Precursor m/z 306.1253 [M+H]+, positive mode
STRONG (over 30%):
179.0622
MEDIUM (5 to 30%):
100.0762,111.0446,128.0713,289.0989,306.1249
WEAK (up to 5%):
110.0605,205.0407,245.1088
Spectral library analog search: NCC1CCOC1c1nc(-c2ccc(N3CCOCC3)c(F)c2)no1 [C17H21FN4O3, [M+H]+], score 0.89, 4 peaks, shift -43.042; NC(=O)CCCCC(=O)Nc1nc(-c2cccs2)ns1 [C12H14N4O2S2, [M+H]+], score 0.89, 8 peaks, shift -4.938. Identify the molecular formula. C15H16FN3O3. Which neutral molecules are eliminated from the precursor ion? H3N (ammonia) to 289.0989. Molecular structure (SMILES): NC(=O)CCCCC(=O)Nc1nc(-c2ccccc2F)co1. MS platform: Bruker timsTOF Pro 2. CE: 20 eV. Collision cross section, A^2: 168.2.
